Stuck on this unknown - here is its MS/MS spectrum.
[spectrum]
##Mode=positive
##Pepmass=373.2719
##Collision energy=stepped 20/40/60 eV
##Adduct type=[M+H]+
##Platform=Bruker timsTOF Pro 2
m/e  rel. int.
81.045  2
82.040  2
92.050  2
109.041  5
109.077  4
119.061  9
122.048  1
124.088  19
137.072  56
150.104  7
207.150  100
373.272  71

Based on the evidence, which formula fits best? C20H32N6O
What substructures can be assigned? amide; pyrazole
Proposed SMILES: c1(C(C)C)c(C(=O)NC(C)c2nnc3n2CCCC3)cnn1CCC(C)C
